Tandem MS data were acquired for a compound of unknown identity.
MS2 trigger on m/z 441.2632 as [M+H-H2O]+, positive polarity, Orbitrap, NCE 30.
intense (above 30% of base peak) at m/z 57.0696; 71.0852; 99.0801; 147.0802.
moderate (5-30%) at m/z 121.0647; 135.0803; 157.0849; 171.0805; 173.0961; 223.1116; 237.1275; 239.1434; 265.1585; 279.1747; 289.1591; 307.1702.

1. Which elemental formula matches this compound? C27H38O6
2. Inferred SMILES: CC(C)(C)CC(=O)OCC(=O)C1(O)CCC2C3CCC4=CC(=O)C=CC4(C)C3C(O)CC21C
3. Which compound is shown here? prednisolone tebutate
